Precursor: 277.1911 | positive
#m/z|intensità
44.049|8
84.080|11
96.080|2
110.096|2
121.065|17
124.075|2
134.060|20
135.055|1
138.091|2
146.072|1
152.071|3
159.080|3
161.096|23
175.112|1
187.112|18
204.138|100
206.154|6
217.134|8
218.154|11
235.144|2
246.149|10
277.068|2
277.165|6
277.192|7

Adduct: [M+H]+
Neutral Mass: 276.1838
Formula: C16H24N2O2
Fragments: 204.138 C13H18NO+; 187.112 C13H15O+; 161.096 C11H13O+; 134.060 C8H8NO+; 121.065 C8H9O+
Smiles: COc1ccc(C2C(CNC(C)=O)CCCN2C)cc1
Instrument: Orbitrap ID-X
Collision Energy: 30% (normalized)
